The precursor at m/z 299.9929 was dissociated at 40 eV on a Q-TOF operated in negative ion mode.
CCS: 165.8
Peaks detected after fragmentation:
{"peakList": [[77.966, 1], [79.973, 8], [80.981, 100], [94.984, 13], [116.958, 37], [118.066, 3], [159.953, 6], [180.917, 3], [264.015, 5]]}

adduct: [M-H]-
formula: C12H12ClNO2S2
smiles: O=S(=O)(NCCc1ccccc1)c1ccc(Cl)s1
